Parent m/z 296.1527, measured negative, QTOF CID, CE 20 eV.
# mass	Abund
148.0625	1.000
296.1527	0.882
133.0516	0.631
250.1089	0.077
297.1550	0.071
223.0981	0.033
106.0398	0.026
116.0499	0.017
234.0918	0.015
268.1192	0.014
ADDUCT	[M-H]-
NEUTRAL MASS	297.1590
CANDIDATE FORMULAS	C16H19N5O (+3.4 ppm), C10H21F2N5O3 (-4.3 ppm), C15H23NO5 (+7.9 ppm); 19 CHNOPSFCl formulas within 10 ppm
FORMULA	C16H19N5O
FRAGMENTS	250.1089 C14H12N5-, 223.0981 C13H11N4-, 148.0625 C6H6N5-, 133.0516 C6H5N4-
RDBE	10
SMILES	CCOCc1ccccc1CNc1ccc2nc(C)nn2n1
